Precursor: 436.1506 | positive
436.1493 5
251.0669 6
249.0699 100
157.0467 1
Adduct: [M+H]+
Candidate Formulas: C21H23F2N3O3S (+1.2 ppm), C18H30ClF4NS2 (-2.5 ppm), C19H20F3N7S (-4.5 ppm); 203 CHNOPSFCl formulas within 10 ppm
Formula: C21H23F2N3O3S
Smiles: CN(Cc1ccc(OC(F)F)cc1)C(=O)CSc1ccc(C(=O)N2CCCC2)cn1
Name: N-{[4-(difluoromethoxy)phenyl]methyl}-N-methyl-2-{[5-(pyrrolidine-1-carbonyl)pyridin-2-yl]sulfanyl}acetamide
Instrument: Bruker timsTOF Pro 2
Collision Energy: 20 eV
Ccs: 210.0
